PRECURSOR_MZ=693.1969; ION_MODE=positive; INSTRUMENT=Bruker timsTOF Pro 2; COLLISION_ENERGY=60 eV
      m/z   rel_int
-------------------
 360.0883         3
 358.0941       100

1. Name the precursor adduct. [2M+Na]+
2. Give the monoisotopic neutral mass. 335.1037
3. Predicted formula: C16H18ClN3O3
